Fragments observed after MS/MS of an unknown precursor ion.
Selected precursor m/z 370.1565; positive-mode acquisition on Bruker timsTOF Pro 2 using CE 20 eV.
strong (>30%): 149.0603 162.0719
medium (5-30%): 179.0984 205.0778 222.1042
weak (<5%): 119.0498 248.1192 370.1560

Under [M+H]+, neutral M equals 370.1565 - 1.0073 = 369.1492 Da.
Formula: C20H20FN3O3, +1.0 ppm, RDBE 12 (one of 78 candidates at 10 ppm).
Major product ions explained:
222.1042 C11H13FN3O+, loss of C9H8O2
205.0778 C11H10FN2O+, loss of C9H11NO2
179.0984 C10H12FN2+, loss of C10H9NO3
162.0719 C10H9FN+, loss of C10H12N2O3
Taken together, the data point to CC(NC(=O)NCCc1c[nH]c2ccc(F)cc12)c1ccc2c(c1)OCO2 (C20H20FN3O3).
No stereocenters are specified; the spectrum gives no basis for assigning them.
